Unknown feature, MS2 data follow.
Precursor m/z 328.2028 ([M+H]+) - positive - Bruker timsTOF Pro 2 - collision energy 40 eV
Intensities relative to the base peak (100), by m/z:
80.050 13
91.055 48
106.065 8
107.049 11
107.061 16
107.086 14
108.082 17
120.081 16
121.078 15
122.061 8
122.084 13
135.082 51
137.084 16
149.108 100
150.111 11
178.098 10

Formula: C19H25N3O2
Groups: urea, benzene ring, pyridine
Smiles: CCOc1ccccc1CNC(=O)N(C)C(CC)c1ccncc1
Name: 3-[(2-ethoxyphenyl)methyl]-1-methyl-1-[1-(pyridin-4-yl)propyl]urea
